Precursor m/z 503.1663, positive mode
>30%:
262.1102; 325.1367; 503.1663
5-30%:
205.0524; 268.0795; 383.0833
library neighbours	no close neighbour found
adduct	[M+H]+
formula	C28H27ClN4OS
fragments	325.1367 C19H21N2OS+, 268.0795 C16H14NOS+, 262.1102 C14H17ClN3+, 205.0524 C11H10ClN2+
smiles	Cc1ccc(NCCN(C)CCNc2ccnc3cc(Cl)ccc23)c2c(=O)c3ccccc3sc12
instrument	Orbitrap ID-X
collision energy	NCE 20
